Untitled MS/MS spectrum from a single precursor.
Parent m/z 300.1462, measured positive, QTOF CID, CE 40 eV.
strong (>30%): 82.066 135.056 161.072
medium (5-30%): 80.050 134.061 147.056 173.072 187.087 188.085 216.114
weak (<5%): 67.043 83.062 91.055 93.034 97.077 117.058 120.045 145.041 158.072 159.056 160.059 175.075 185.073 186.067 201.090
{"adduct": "[M+H]+", "formula": "C15H17N5O2", "smiles": "Cc1noc(CN2CCN(c3nc4ccccc4o3)CC2)n1"}
